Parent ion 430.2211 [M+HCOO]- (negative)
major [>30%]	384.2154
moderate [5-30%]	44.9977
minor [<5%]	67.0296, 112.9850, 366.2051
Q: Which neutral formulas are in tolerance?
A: C17H36ClNO6 (-0.6 ppm), C19H27N7O2 (+0.7 ppm), C16H36FN3O2S2 (-1.0 ppm); 23 CHNOPSFCl formulas within 5 ppm
Q: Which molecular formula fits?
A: C19H27N7O2
Q: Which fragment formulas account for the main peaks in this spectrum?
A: 384.2154 C19H26N7O2-; 366.2051 C19H24N7O-
Q: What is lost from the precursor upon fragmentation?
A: CH2O2 (formic acid from the adduct) to 384.2154
Q: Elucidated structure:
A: CN(C)c1cc(N2CC(O)CC2CNC(=O)C2CC(n3ccnc3)C2)ncn1
Q: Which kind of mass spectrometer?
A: Orbitrap ID-X
Q: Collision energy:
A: NCE 20%
